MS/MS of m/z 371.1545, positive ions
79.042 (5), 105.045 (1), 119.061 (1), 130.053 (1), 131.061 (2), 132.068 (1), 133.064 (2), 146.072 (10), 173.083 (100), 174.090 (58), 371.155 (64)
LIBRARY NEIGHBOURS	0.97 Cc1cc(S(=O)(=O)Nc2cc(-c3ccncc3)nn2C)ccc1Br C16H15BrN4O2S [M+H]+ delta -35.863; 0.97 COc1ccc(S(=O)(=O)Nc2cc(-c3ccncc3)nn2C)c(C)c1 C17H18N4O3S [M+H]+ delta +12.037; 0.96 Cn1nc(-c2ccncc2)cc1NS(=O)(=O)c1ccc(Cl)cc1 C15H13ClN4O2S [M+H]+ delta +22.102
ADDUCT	[M+H]+
FORMULA	C19H22N4O2S
RDBE	11
SMILES	c1cc(S(=O)(=O)Nc2cc(-c3ccncc3)nn2C)ccc1C(C)(C)C
INSTRUMENT	Bruker timsTOF Pro 2
COLLISION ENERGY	stepped 20/40/60 eV
CCS	199.9
